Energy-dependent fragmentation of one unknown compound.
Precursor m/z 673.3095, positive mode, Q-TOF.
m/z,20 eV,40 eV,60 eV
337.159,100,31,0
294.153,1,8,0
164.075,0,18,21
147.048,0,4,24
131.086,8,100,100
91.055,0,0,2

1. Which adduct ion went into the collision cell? [2M+H]+
2. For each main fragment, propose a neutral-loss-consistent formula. 164.075 C6H14NO2S+; 147.048 C6H11O2S+; 131.086 C10H11+
3. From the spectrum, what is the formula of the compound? C17H24N2O3S
4. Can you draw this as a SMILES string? O=C(NCc1ccc2c(c1)CCC2)NCC1CCS(=O)(=O)CC1
